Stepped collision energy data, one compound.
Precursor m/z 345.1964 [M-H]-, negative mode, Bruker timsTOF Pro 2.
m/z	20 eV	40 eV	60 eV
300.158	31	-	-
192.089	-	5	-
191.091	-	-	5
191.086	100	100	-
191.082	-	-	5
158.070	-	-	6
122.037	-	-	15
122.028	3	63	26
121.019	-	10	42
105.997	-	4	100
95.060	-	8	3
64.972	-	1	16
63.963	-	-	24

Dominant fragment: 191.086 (C7H15N2O2S-) at low energy, 105.997 (C2H4NO2S-) at high energy.
1. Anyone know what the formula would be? C15H30N4O3S
2. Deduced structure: CC(C)NS(=O)(=O)C1CCN(C(=O)NC2CCC(N(C)C)C2)C1
